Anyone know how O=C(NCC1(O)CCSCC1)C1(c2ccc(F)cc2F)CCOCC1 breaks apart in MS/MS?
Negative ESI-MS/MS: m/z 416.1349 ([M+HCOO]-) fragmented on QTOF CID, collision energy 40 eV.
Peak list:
115.024 3
204.083 2 C12H11FNO-
220.078 100 C12H11FNO2-
234.095 37
350.124 9
CCS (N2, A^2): 189.2
